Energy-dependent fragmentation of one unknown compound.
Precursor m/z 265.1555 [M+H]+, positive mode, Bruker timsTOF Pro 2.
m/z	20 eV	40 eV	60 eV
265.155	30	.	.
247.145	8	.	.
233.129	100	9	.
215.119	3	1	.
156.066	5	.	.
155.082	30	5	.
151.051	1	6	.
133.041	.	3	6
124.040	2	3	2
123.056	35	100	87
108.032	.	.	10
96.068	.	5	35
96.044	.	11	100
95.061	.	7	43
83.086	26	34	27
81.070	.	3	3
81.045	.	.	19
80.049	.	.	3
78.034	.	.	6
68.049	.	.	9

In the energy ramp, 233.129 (C13H17N2O2+) starts as the base peak and 96.044 (C5H6NO+) ends as it.
{"fragments": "233.129 C13H17N2O2+; 155.082 C7H11N2O2+; 123.056 C6H7N2O+; 96.068 C5H8N2+; 96.044 C5H6NO+; 95.061 C5H7N2+; 83.086 C6H11+", "formula": "C14H20N2O3", "smiles": "COC(=O)c1cc(NC(=O)C2CCCCC2)cn1C"}
